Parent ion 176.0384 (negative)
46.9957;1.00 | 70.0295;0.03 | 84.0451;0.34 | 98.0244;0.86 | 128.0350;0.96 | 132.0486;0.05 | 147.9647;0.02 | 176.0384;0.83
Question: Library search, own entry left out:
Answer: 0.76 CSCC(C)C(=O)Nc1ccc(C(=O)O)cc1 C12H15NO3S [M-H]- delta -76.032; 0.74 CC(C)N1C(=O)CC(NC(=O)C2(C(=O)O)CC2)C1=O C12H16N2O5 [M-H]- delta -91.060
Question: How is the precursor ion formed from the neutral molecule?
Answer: [M-H]-
Question: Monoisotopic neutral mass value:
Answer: 177.0460
Question: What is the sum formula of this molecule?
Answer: C6H11NO3S
Question: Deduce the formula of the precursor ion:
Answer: C6H10NO3S-
Question: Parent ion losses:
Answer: CO2 (carbon dioxide) to 132.0486; CH4S (methanethiol) to 128.0350
Question: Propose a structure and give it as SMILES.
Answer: CSCCC(NC=O)C(=O)O
Question: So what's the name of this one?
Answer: N-formyl-L-methionine
Question: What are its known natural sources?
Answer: Phaseolus vulgaris, Caenorhabditis elegans
Question: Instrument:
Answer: Orbitrap ID-X
Question: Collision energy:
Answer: 20% (normalized)
